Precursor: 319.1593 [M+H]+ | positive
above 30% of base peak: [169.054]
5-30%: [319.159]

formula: C16H22N4OS
smiles: Nc1cc(N)nc(SCCOc2cc(C)ccc2C(C)C)n1
instrument: Orbitrap ID-X
collision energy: NCE 30
